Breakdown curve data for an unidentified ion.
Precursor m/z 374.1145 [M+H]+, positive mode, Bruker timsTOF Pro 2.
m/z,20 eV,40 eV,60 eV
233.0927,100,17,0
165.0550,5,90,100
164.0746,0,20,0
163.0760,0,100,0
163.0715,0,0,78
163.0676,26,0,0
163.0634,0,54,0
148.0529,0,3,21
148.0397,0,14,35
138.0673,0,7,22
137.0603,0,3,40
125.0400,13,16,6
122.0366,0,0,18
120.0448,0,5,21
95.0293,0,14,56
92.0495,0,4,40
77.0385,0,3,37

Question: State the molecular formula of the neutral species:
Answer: C18H16FN3O5
Question: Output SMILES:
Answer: c1cc(OCC(=O)Nc2nonc2-c2ccc(OC)c(OC)c2)ccc1F
